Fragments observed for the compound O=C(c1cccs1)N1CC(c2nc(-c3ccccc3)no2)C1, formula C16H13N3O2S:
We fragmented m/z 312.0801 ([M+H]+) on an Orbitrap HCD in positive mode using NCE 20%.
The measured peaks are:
(55.0178, 8)[C3H3O+] (110.9898, 100)[C5H3OS+] (173.0711, 8)[C10H9N2O+] (312.0804, 17)[C16H14N3O2S+]
